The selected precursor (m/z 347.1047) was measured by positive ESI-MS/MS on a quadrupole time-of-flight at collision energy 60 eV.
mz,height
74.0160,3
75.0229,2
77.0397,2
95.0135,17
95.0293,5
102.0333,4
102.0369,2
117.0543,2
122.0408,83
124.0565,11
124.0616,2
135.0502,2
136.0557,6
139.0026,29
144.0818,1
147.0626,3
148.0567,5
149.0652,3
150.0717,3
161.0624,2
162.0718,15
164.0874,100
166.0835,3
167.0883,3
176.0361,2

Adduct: [M+H]+
Neutral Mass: 346.0965
Formula: C17H15FN2O5
Smiles: c1cc(C(=O)O)oc1C(=O)NC1CCCN(c2ccccc2F)C1=O
